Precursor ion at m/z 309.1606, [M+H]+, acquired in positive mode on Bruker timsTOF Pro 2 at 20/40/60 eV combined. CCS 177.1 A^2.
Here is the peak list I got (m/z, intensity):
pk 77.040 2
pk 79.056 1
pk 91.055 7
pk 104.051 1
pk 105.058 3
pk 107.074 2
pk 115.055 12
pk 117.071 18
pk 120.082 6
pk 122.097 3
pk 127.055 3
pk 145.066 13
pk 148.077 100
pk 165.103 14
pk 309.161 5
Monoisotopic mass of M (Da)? 308.1525
Which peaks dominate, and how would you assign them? 165.103 C9H13N2O+, 148.077 C9H10NO+, 117.071 C9H9+
Fragment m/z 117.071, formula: C9H9+
Write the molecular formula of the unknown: C19H20N2O2
Double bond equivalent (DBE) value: 11
SMILES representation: CN(C)c1ccc(C(=O)NCCc2cc3ccccc3o2)cc1
